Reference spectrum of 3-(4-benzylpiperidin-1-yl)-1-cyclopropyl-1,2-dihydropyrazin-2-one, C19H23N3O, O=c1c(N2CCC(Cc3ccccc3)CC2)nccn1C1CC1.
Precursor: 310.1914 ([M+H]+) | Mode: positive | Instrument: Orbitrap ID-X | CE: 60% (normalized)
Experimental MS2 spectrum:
+++, > 30 %: 91.0539 [C7H7+], 117.0696 [C9H9+], 164.0818 [C8H10N3O+] | ++, 5–30 %: 129.0696 [C10H9+], 131.0853 [C10H11+], 136.0867 [C7H10N3+], 152.0817 [C7H10N3O+], 282.1972 [C18H24N3+]
